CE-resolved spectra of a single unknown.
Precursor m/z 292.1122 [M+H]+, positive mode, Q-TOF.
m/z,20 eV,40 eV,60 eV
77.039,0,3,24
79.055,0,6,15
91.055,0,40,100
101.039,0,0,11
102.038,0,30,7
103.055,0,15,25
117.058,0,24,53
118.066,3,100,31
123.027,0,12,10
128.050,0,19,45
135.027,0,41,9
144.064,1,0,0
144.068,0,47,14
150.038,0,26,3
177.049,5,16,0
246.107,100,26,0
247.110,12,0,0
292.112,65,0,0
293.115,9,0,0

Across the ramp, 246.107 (C13H16N3S+) is the base peak at the low end and 91.055 (C7H7+) at the high end.
formula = C14H17N3O2S
smiles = CC(C)c1nsc(NC(Cc2ccccc2)C(=O)O)n1
